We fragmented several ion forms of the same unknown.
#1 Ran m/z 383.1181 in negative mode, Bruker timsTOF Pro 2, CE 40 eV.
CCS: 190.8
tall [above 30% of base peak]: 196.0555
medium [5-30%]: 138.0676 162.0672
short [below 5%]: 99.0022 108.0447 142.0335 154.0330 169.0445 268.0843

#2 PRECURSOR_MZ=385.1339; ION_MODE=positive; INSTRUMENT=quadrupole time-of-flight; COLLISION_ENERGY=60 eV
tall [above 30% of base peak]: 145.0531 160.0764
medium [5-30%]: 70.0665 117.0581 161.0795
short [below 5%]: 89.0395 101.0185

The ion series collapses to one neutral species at 384.1254 from 383.1181 as [M-H]-, 384.1266 from 385.1339 as [M+H]+.
Q: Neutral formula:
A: C19H20N4O3S
Q: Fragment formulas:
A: from the [M+H]+ precursor, 160.0764 C10H10NO+; 117.0581 C8H7N+; 70.0665 C4H8N+
Q: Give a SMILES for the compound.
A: COc1ccc2[nH]cc(CC(=O)N3CCCC3C(=O)Nc3nccs3)c2c1
